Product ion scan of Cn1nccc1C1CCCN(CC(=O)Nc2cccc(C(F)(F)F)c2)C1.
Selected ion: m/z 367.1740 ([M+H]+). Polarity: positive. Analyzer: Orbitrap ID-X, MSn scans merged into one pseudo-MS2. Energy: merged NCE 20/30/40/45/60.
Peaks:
70.065 100 [C4H8N+] / 82.065 31 [C5H8N+] /
95.060 25 [C5H7N2+] / 109.076 22 [C6H9N2+] /
135.092 12 [C8H11N2+] / 178.134 89 [C10H16N3+] /
271.106 12 [C13H14F3N2O+] / 367.174 67 [C18H22F3N4O+]
